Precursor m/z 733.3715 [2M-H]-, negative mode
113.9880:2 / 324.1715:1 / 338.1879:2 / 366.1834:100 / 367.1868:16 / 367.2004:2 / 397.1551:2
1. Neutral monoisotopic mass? 367.1896
2. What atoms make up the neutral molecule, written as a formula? C21H25N3O3
3. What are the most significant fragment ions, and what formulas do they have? 366.1834 C21H24N3O3-
4. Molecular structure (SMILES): Cc1cc(C(=O)Nc2ccc3c(c2)NC(=O)CO3)c(C)n1C1CCCCC1
5. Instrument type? Bruker timsTOF Pro 2
6. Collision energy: stepped 20/40/60 eV
7. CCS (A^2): 265.1
